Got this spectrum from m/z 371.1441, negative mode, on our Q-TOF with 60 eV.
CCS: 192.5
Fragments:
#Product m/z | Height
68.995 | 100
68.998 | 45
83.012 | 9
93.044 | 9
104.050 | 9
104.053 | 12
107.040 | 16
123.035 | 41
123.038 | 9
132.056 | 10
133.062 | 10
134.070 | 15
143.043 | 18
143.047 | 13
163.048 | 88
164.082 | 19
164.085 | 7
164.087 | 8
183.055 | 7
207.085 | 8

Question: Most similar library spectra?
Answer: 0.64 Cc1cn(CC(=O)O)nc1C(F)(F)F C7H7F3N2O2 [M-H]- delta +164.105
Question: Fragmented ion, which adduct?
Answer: [M-H]-
Question: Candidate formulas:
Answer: C20H22ClFN4 (-0.9 ppm), C15H19F3N6O2 (-2.1 ppm), C14H27Cl2FN4O2 (+5.0 ppm), C12H20F4N6O3 (-5.2 ppm); 97 CHNOPSFCl formulas within 10 ppm
Question: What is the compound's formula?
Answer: C15H19F3N6O2
Question: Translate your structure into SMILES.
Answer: C(OC)c1nc2n(n1)CC(NC(=O)c1cn(CC(F)(F)F)nc1C)CC2
